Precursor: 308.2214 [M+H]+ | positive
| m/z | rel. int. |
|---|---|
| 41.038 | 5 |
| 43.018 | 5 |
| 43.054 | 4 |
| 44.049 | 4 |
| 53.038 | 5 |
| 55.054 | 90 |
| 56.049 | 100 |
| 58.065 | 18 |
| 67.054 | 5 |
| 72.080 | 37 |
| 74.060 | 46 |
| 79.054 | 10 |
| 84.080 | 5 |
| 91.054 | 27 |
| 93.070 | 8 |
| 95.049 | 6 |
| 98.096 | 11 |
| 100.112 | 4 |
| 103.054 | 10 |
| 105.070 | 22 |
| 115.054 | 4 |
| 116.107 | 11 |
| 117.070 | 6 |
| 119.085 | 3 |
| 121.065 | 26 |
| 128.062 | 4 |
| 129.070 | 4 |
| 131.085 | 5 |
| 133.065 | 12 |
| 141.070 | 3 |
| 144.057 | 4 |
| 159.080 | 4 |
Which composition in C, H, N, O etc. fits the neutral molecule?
C18H29NO3
Candidate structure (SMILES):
C(Cc1ccc(OCC(O)CNC(C)C)cc1)OCC1CC1
Which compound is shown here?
Levobetaxolol
Which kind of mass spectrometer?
Orbitrap ID-X
Collision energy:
60% (normalized)
